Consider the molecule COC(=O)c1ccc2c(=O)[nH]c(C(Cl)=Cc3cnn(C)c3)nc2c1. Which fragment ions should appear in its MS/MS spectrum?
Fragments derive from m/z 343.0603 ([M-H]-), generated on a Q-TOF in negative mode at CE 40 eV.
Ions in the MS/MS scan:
strong (>30%): 307.083 [C16H11N4O3-] 265.049
medium (5-30%): 248.070
weak (<5%): 280.073 [C15H10N3O3-]
